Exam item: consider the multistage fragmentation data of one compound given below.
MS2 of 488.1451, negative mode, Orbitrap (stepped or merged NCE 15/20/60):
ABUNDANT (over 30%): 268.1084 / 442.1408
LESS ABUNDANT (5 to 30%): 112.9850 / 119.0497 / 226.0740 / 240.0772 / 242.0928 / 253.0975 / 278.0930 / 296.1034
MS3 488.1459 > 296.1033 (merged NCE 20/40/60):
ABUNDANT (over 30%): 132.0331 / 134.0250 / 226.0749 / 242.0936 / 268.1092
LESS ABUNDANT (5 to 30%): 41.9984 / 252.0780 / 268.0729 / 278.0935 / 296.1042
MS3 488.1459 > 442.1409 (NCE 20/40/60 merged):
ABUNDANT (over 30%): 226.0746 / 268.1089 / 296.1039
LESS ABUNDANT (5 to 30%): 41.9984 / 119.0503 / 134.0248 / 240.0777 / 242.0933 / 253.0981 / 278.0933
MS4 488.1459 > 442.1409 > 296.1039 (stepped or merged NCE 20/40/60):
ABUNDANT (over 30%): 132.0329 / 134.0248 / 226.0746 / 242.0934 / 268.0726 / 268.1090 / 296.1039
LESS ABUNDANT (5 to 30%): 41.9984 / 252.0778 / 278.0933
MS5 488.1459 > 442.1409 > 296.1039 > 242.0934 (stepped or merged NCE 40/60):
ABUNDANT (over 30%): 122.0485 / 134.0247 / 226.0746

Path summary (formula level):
C26H22N3O7- -(C10H8O4)-> C16H14N3O3-
C26H22N3O7- -(CH2O2)-> C25H20N3O5- -(C9H6O2)-> C16H14N3O3- -(C3H2O)-> C13H12N3O2-
adduct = [M+HCOO]-
formula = C25H21N3O5
smiles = CC1Oc2ccc(NC(=O)c3cccc(NC(=O)C4Cc5ccccc5O4)c3)cc2NC1=O
